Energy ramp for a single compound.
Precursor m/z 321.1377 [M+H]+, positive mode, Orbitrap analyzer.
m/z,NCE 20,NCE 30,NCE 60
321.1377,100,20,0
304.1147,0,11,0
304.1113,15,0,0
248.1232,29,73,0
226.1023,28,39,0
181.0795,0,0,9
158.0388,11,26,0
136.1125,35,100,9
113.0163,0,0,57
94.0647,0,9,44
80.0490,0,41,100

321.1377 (C15H21N4O2S+) is most intense at low collision energy but is overtaken by 80.0490 (C5H6N+) at high collision energy.
Neutral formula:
C15H20N4O2S
What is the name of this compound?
N-[4-(2-amino-2-oxoethyl)-1,3-thiazol-2-yl]-4-methyl-2-(1H-pyrrol-1-yl)pentanamide
Which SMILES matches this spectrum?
CC(C)CC(C(=O)Nc1nc(CC(N)=O)cs1)n1cccc1
